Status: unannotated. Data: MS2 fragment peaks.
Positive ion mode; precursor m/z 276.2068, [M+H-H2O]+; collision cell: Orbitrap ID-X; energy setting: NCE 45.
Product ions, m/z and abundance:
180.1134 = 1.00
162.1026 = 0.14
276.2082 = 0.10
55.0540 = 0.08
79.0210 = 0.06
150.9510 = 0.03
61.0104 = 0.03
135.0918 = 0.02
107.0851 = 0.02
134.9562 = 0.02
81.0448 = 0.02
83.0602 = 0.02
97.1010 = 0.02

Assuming [M+H-H2O]+, what neutral mass results? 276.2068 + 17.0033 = 293.2101 Da.
Only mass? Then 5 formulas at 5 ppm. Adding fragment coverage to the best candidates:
C16H27N3O2 -0.8 ppm, 89%
C9H24FN9O +4.4 ppm, 11%
C13H28FN3O3 -4.7 ppm, 9%
No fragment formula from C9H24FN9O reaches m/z 180.1134, yet C16H27N3O2 explains it as C9H14N3O+.
Fragments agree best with C16H27N3O2, which has 5 rings plus double bonds and a -0.8 ppm error.
Sub-formulas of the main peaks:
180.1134 C9H14N3O+, loss of C7H12
162.1026 C9H12N3+, loss of C7H14O
55.0540 C4H7+, loss of C12H19N3O
Structural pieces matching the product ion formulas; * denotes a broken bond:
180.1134 *C(=O)C(CCCN)Cc1cn(*)cn1
What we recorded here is (S)-5-Amino-2-((1-(trans-4-methylcyClohexyl)-1H-imidazol-4-yl)methyl)pentanoic acid, with formula C16H27N3O2 and SMILES CC1CCC(n2cnc(CC(CCCN)C(=O)O)c2)CC1.
Class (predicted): Carboxylic acids and derivatives / Amino acids, peptides, and analogues
